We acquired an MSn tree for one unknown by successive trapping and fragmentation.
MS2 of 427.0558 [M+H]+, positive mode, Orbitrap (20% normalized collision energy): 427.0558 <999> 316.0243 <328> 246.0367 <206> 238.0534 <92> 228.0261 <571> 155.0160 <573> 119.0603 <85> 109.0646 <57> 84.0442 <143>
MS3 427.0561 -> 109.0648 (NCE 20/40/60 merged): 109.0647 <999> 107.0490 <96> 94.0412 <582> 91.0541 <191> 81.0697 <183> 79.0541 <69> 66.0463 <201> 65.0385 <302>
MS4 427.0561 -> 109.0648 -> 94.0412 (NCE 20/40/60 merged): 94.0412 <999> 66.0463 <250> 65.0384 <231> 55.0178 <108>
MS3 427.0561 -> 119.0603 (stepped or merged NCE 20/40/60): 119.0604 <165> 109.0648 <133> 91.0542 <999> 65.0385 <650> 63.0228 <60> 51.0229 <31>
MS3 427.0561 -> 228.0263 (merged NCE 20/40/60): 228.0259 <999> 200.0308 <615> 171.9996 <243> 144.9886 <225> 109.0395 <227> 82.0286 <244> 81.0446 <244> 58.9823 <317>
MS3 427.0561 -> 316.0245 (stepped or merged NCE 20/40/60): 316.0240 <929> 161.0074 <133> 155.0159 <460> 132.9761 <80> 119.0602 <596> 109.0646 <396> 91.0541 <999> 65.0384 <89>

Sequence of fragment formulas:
C16H19N4O4S3+ -(C8H9NO3S)-> C8H10N3OS2+
1. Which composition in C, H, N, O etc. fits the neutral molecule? C16H18N4O4S3
2. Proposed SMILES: CCSc1nnc(NC(=O)C2CCC(=O)N2S(=O)(=O)c2ccc(C)cc2)s1
3. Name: N-[5-(ETHYLSULFANYL)-1,3,4-THIADIAZOL-2-YL]-1-(4-METHYLBENZENESULFONYL)-5-OXOPYRROLIDINE-2-CARBOXAMIDE
